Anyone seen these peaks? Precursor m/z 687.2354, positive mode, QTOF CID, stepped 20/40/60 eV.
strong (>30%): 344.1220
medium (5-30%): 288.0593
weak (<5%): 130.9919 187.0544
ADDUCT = [2M+H]+
NEUTRAL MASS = 343.1137
FORMULA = C13H21N5O2S2
PRECURSOR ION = C26H43N10O4S4+
FRAGMENTS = 130.9919 C3H3N2O2S+
GROUPS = sulfonamide, pyrazole
SMILES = CC(C)Cc1nnc(NS(=O)(=O)c2cnn(C(C)(C)C)c2)s1
